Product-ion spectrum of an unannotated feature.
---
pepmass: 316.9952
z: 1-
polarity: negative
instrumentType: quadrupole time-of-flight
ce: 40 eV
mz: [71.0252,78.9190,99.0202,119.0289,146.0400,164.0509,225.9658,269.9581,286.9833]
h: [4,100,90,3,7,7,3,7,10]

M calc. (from [M-H]-): 316.9952 + 1.0073 = 318.0025 Da
Allowing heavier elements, C11H12BrFN2O3 fits at +3.0 ppm (RDBE 6).
Given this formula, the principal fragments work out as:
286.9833 C10H9BrFN2O2-, loss of formaldehyde (CH2O)
164.0509 C9H7FNO-, loss of C2H4BrNO2
146.0400 C9H5FN-, loss of C2H6BrNO3
99.0202 C3H3N2O2-, loss of C8H8BrFO
78.9190 Br-, loss of C11H11FN2O3; bromide
Proposed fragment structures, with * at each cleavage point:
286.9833 *C(NC(=O)c1cc(F)cc(Br)c1C)C(N)=O
99.0202 *C(=O)NC(*)C(N)=O
Name: (2S)-2-[(3-bromo-5-fluoro-2-methylphenyl)formamido]-3-hydroxypropanamide; Formula: C11H12BrFN2O3; SMILES: Cc1c(Br)cc(F)cc1C(=O)NC(CO)C(N)=O
Mirror-image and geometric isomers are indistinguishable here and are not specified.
